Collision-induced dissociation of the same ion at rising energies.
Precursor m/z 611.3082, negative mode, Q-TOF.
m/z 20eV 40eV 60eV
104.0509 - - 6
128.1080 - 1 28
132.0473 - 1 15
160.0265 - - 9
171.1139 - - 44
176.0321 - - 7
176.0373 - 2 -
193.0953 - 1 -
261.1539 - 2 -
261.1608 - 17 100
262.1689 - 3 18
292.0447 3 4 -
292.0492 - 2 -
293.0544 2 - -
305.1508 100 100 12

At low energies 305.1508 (C16H21N2O4-) dominates the spectrum; 261.1608 (C15H21N2O2-) does so at high energies.
- What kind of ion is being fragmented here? [2M-H]-
- Give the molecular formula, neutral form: C16H22N2O4
- What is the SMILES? N(Cc1ccc(C(=O)O)cc1)C(=O)N1CCOC(CCC)C1
